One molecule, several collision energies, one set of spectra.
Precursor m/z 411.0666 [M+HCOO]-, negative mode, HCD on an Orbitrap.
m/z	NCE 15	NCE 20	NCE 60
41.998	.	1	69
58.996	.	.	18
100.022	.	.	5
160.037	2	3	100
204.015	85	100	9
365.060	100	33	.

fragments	365.060 C14H16F3N2O2S2-, 58.996 C2H3S-, 41.998 CNO-
formula	C14H17F3N2O2S2
name	1-[(6-Hydroxy-1,4-dithiepan-6-yl)methyl]-3-[4-(trifluoromethyl)phenyl]urea
smiles	O=C(NCC1(O)CSCCSC1)Nc1ccc(C(F)(F)F)cc1
